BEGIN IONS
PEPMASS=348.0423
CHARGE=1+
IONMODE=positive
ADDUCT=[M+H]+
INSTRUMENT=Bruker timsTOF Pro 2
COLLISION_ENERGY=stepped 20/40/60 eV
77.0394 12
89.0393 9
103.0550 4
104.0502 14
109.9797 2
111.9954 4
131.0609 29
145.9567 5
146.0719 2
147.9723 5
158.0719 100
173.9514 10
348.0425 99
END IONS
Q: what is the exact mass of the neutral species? 347.0341
Can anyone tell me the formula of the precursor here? C15H12Cl2N5O+
Determine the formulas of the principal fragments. 173.9514 C6H2Cl2NO+; 158.0719 C9H8N3+; 147.9723 C5H4Cl2N+; 145.9567 C5H2Cl2N+; 111.9954 C5H3ClN+; 104.0502 C7H6N+; 89.0393 C7H5+; 77.0394 C6H5+
m/z 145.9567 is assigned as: C5H2Cl2N+
Precursor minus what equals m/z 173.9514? C9H10N4
Do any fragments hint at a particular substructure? 77.0394 = phenyl
Candidate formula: C15H11Cl2N5O
Calculate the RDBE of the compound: 12
What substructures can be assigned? amide, benzene ring, pyridine, aryl chloride
Any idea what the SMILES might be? n1(-c2cccc(CNC(=O)c3c(Cl)cncc3Cl)c2)cncn1
